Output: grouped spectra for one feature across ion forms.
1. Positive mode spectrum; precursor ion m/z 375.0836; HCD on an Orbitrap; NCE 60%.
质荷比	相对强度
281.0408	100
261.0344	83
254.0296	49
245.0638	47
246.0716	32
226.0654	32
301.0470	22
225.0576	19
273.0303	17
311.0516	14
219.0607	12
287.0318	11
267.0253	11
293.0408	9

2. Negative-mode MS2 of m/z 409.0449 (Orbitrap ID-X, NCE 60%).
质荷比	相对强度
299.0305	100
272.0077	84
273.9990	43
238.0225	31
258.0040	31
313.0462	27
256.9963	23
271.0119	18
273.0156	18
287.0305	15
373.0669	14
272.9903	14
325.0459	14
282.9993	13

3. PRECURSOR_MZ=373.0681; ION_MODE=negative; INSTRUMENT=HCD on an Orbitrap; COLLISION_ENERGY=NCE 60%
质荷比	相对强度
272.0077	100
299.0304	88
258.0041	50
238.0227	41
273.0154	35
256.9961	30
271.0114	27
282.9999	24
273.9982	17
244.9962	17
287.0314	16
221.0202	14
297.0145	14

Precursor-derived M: 374.0763 from 375.0836 as [M+H]+; 374.0755 from 409.0449 as [M+Cl]-; 374.0754 from 373.0681 as [M-H]-.
Q: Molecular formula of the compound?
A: C15H14ClF3N4O2
Q: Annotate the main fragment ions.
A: from the [M+Cl]- precursor, 373.0669 C15H13ClF3N4O2-, 282.9993 C11H3ClF3N4-, 273.0156 C10H5ClF3N4-
Q: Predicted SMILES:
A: Cc1[nH]c2c(N3CCOC(CO)C3)c(C#N)c(C(F)(F)F)nc2c1Cl
